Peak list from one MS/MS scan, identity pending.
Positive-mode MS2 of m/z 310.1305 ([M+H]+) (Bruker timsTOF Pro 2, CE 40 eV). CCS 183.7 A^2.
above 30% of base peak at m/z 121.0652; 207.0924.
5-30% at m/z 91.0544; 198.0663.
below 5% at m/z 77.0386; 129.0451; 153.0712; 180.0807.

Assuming [M+H]+, what neutral mass results? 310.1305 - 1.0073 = 309.1232 Da.
formula_candidates=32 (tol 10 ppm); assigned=C16H15N5O2; error=+2.1 ppm; rdbe=12
Formulas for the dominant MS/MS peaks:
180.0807 C13H10N+, loss of C3H6N4O2
121.0652 C8H9O+, loss of C8H7N5O
91.0544 C7H7+, loss of C9H9N5O2; benzyl/tropylium
77.0386 C6H5+, loss of C10H11N5O2; phenyl
Fragment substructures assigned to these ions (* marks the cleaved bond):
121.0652 *C(OC)c1ccccc1
91.0544 *C(*)c1ccccc1
77.0386 *c1ccccc1
Answer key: 2-methoxy-2-phenyl-N-[4-(1H-1,2,3,4-tetrazol-5-yl)phenyl]acetamide (C16H15N5O2); SMILES COC(C(=O)Nc1ccc(-c2nnn[nH]2)cc1)c1ccccc1
